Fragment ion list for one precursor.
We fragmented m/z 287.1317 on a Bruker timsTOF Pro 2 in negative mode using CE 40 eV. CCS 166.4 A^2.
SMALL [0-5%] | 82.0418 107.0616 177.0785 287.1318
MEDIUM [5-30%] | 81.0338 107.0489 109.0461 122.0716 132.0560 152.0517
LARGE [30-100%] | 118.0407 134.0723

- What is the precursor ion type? [M-H]-
- State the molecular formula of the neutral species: C15H17FN4O
- Library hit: 1-(4-fluoro-2-methylbenzoyl)-2-(1H-1,2,4-triazol-3-yl)piperidine
- Connectivity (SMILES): Cc1cc(F)ccc1C(=O)N1CCCCC1c1nc[nH]n1
